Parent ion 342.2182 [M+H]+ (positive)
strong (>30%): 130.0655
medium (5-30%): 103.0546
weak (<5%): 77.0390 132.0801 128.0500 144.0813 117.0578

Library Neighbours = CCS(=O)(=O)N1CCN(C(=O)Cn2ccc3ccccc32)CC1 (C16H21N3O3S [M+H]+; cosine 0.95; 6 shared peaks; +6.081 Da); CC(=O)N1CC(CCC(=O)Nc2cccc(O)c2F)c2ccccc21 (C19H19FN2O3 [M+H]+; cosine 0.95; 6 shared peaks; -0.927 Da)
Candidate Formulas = C20H27N3O2 (+1.7 ppm), C10H25F2N9O2 (+2.9 ppm), C13H24FN9O (+6.3 ppm), C13H32FN5S2 (+7.6 ppm), C17H28F5N (-9.6 ppm); 28 CHNOPSFCl formulas within 10 ppm
Formula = C20H27N3O2
Smiles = CC1CN(C2CCN(C(=O)Cn3ccc4ccccc43)CC2)CCO1
Instrument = Bruker timsTOF Pro 2
Collision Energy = 60 eV
Ccs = 172.8
